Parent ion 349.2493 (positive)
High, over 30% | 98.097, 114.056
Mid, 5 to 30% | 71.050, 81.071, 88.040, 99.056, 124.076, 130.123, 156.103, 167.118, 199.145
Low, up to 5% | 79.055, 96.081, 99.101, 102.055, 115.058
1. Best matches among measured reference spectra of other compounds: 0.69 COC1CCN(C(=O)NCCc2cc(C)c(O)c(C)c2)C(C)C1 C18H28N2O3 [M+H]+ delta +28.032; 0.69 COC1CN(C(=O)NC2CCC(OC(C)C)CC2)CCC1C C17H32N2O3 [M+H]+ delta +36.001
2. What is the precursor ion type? [M+H]+
3. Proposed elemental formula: C20H32N2O3
4. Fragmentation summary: 199.145 C10H19N2O2+; 156.103 C8H14NO2+; 114.056 C5H8NO2+; 98.097 C6H12N+; 71.050 C4H7O+
5. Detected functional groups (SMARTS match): methoxy, urea, benzene ring, piperidine
6. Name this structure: N-[2-(4-tert-butylphenoxy)ethyl]-4-methoxy-2-methylpiperidine-1-carboxamide
7. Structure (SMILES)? c1cc(C(C)(C)C)ccc1OCCNC(=O)N1CCC(OC)CC1C
8. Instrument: Bruker timsTOF Pro 2
9. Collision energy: 40 eV
10. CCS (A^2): 198.9
